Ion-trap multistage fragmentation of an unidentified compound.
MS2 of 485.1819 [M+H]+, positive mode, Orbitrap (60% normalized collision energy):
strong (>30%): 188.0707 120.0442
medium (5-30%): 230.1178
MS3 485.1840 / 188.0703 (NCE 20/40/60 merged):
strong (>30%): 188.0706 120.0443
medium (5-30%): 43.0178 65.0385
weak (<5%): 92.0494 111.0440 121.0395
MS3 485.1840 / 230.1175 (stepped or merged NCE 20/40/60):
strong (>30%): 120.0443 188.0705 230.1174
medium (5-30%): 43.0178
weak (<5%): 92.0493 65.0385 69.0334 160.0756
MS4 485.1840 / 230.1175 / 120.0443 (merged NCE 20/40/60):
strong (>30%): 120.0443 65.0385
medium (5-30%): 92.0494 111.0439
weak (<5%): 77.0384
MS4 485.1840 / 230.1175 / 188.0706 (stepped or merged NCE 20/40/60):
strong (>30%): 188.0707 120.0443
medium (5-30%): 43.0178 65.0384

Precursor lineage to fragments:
C27H25N4O5+, minus C16H15N3O3 gives C11H10NO2+
C27H25N4O5+, minus C13H9N3O3 gives C14H16NO2+, minus C3H6 gives C11H10NO2+
Elemental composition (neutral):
C27H24N4O5
Give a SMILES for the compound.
Cc1oc(-c2ccc(OC(C)C)cc2)nc1Cn1ccn2nc(-c3ccc4c(c3)OCO4)cc2c1=O
